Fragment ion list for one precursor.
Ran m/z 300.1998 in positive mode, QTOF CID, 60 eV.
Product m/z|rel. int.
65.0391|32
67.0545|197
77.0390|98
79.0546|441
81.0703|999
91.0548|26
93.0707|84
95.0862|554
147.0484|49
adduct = [M+H]+
neutral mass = 299.1919
precursor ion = C16H30NO2S+
fragments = 95.0862 C7H11+; 81.0703 C6H9+; 79.0546 C6H7+
formula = C16H29NO2S
groups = secondary amine
smiles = O=S1(=O)CCC(CNC2CCCC23CCCCC3)CC1
